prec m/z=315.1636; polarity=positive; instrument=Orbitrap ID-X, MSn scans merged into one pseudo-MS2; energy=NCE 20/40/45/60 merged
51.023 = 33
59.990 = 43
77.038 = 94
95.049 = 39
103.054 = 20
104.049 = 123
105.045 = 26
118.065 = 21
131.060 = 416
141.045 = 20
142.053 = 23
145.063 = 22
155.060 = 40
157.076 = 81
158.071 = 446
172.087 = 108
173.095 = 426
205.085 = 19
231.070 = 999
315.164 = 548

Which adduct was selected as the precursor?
[M+H]+
Mass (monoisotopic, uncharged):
314.1565
What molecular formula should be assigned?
C17H22N4S
Can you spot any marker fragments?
77.038 = phenyl
Substructure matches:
thioether; benzene ring; indole
Top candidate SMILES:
c1(SCCCCCC)nnc2c(n1)[nH]c1ccc(CC)cc12
Which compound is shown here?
8-ethyl-3-(hexylsulfanyl)-5H-[1,2,4]triazino[5,6-b]indole
